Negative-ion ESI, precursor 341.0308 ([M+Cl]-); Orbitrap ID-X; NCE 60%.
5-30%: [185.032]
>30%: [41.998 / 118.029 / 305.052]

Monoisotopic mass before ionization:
306.0616
PRECURSOR_FORMULA:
C15H9ClF3N2O2-
Determine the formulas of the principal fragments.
41.998 CNO-
Interpret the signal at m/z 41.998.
CNO-
Which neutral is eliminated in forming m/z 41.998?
C14H9ClF3NO
Notable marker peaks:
41.998 = cyanate
Molecular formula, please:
C15H9F3N2O2
Number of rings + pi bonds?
11
Functional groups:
benzene ring, pyrimidine, trifluoromethyl
Identified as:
3-[3-(trifluoromethyl)phenyl]-1H-quinazoline-2,4-dione
Candidate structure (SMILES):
O=c1[nH]c2ccccc2c(=O)n1-c1cccc(C(F)(F)F)c1
